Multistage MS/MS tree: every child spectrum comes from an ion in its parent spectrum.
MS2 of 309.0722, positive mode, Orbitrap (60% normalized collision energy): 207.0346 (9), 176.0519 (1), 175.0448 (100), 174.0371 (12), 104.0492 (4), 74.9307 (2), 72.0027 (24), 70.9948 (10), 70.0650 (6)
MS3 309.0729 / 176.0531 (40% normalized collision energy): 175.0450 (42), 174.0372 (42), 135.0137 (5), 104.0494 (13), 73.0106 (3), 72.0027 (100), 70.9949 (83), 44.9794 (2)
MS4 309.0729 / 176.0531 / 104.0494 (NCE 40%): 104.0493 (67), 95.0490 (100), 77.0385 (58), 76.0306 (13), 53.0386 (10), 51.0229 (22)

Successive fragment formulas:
C14H17N2O2S2+, minus C4H7NO2S gives C10H10NS+
- Note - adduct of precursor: [M+H]+
- what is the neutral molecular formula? C14H16N2O2S2
- SMILES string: c1sc(-c2ccc(S(=O)(=O)NC3(C)CC3)cc2)nc1C
